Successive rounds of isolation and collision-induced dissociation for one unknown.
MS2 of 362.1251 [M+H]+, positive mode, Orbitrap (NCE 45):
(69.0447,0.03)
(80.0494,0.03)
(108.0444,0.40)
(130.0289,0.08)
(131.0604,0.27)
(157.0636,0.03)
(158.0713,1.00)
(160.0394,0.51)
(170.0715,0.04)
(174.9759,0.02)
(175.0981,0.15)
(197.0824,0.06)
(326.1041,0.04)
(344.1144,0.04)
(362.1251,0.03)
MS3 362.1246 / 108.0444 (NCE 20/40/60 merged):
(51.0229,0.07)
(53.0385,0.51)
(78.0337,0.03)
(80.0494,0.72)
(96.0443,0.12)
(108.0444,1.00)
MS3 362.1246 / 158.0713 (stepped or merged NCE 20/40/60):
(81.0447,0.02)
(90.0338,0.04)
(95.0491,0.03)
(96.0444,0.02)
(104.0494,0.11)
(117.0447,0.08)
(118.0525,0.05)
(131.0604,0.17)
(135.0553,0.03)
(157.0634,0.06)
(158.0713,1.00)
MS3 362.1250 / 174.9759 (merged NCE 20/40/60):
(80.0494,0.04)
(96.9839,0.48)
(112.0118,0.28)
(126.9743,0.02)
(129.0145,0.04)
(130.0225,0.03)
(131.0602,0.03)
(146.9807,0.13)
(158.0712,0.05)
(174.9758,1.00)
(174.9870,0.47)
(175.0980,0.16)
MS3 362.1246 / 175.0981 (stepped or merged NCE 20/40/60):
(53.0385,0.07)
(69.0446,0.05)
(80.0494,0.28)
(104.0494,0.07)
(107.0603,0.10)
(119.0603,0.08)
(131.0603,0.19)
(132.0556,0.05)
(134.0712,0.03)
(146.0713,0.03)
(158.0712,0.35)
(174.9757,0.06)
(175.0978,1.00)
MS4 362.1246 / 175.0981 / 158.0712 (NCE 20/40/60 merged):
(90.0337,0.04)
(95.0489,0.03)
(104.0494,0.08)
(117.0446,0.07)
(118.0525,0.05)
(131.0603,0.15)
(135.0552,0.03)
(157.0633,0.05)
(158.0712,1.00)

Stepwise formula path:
C19H16N5O3+, minus C10H8N2O3 gives C9H8N3+
C19H16N5O3+, minus C10H5NO3 gives C9H11N4+, minus H3N gives C9H8N3+
Formula	C19H15N5O3
Smiles	O=C(CN1C(=O)c2ccccc2C1=O)NCc1cccnc1-n1ccnc1
